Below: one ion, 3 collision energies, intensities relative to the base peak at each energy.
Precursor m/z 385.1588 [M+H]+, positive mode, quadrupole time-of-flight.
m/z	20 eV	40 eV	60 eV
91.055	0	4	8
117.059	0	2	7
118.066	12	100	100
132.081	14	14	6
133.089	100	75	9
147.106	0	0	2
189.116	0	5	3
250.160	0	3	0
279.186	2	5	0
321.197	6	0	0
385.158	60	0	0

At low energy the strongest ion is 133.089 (C9H11N+), but at high energy 118.066 (C8H8N+) outgrows it.
Question: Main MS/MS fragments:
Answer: 133.089 C9H11N+; 132.081 C9H10N+; 118.066 C8H8N+
Question: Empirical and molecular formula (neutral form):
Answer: C21H24N2O3S
Question: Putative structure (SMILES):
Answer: C1c2ccccc2N(S(=O)(=O)c2ccc3c(c2)CCN(C(C)=O)CC3)C1C
